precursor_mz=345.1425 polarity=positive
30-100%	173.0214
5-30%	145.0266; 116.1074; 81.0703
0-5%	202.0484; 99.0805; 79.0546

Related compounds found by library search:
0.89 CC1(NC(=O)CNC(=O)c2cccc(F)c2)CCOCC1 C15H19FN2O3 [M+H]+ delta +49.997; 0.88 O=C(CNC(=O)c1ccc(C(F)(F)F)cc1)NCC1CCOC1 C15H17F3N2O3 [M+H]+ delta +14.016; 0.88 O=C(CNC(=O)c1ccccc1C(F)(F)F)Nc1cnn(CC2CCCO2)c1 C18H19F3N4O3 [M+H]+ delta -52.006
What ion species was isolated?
[M+H]+
Molecular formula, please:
C16H19F3N2O3
Precursor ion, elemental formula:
C16H20F3N2O3+
Which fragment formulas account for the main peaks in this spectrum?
173.0214 C8H4F3O+, 145.0266 C7H4F3+, 116.1074 C6H14NO+, 81.0703 C6H9+, 79.0546 C6H7+
Which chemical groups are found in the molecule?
amide, benzene ring, trifluoromethyl
Top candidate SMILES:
O=C(CNC(=O)c1ccc(C(F)(F)F)cc1)NCCC1CCCO1
Instrument:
Bruker timsTOF Pro 2
Which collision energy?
40 eV
CCS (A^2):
184.2
